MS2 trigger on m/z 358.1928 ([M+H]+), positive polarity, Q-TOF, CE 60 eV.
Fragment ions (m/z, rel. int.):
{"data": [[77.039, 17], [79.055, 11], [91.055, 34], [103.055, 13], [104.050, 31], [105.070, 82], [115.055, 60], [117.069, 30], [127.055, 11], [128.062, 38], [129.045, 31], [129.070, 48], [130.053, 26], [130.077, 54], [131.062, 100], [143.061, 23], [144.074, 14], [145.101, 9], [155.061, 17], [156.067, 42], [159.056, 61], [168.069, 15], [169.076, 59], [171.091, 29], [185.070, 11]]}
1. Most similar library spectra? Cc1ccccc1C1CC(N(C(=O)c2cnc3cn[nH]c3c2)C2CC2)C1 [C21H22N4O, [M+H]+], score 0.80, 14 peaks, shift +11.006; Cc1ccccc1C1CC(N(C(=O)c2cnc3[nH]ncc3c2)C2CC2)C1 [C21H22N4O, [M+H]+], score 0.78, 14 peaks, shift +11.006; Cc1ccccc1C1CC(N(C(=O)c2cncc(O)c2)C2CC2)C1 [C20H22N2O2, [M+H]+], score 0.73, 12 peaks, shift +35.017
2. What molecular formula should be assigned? C23H23N3O
3. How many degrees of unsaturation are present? 14
4. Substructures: amide; benzene ring; pyridine
5. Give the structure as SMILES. Cc1ccccc1C1CC(N(C(=O)c2cnc3cccnc3c2)C2CC2)C1
